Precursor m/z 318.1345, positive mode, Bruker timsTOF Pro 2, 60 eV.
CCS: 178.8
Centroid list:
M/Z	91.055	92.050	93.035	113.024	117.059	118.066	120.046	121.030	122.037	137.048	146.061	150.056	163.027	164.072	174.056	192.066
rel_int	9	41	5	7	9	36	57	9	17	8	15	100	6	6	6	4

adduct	[M+H]+
neutral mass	317.1263
precursor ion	C17H20NO5+
fragments	150.056 C8H8NO2+; 146.061 C9H8NO+; 122.037 C7H6O2+; 120.046 C7H6NO+; 118.066 C8H8N+; 117.059 C8H7N+; 92.050 C6H6N+; 91.055 C7H7+
formula	C17H19NO5
rdbe	9
groups	ester; lactam; benzene ring
smiles	O=C(OC1CCCC1)C1CC(=O)N(c2ccc3c(c2)OCO3)C1
